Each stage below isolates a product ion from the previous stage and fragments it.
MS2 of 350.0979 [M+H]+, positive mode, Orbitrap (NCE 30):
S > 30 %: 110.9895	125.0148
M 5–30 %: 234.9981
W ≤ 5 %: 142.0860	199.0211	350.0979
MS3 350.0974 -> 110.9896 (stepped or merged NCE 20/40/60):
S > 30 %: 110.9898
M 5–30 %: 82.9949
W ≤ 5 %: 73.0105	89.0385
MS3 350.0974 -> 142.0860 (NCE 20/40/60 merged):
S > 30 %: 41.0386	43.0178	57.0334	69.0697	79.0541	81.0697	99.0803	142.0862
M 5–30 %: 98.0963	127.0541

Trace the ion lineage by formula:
C18H21ClNO2S+ -(C13H18ClNO)-> C5H3OS+
C18H21ClNO2S+ -(C11H9ClS)-> C7H12NO2+
{"formula": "C18H20ClNO2S", "smiles": "c1(COCC2CCN(C(=O)c3ccsc3)CC2)ccc(Cl)cc1"}
